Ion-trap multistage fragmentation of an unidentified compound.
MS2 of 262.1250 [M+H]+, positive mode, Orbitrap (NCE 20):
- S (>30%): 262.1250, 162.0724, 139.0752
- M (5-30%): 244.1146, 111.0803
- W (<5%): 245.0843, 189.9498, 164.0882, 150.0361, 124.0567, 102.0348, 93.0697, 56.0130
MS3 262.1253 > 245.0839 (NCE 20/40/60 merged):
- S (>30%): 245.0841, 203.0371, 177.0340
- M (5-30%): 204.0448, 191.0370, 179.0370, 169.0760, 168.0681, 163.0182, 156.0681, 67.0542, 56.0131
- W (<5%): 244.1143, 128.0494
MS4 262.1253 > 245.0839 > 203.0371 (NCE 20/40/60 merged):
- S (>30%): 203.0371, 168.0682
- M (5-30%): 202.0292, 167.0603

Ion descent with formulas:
C12H18F2NO3+ -(CH5)-> C11H13F2NO3+ -(FH7O)-> C11H6FNO2+
State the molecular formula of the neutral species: C12H17F2NO3
Any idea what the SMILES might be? CC1(C)OCC2CC21C(=O)N1CC(OC(F)F)C1
